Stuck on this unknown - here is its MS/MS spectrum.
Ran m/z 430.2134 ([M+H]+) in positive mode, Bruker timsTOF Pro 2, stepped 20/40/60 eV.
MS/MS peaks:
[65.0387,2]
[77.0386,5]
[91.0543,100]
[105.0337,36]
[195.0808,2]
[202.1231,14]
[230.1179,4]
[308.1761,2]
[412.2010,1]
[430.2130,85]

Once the [M+H]+ adduct is accounted for, M = 430.2134 - 1.0073 = 429.2061 Da.
Of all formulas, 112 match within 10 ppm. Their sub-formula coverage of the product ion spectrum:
C19H27N9OS +0.5 ppm, 100%
C23H28FN3O4 -0.6 ppm, 100%
C26H27N3O3 +2.1 ppm, 100%
Result: C26H27N3O3 (+2.1 ppm, RDBE 15). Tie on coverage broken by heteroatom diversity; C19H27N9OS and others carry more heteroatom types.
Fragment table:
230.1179 C14H16NO2+, loss of C12H12N2O
202.1231 C13H16NO+, loss of C13H12N2O2
105.0337 C7H5O+, loss of C19H23N3O2; benzoyl
91.0543 C7H7+, loss of C19H21N3O3; benzyl/tropylium
77.0386 C6H5+, loss of C20H23N3O3; phenyl
Proposed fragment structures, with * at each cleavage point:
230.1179 *C(=O)C1(C)CCCN(C(=O)c2ccccc2)C1
202.1231 *C1(C)CCCN(C(=O)c2ccccc2)C1
105.0337 *C(=O)c1ccccc1
91.0543 *Cc1ccccc1
Hit: 1-benzoyl-N-(1-benzyl-6-oxo-1,6-dihydropyridin-3-yl)-3-methylpiperidine-3-carboxamide, C26H27N3O3, CC1(C(=O)Nc2ccc(=O)n(Cc3ccccc3)c2)CCCN(C(=O)c2ccccc2)C1
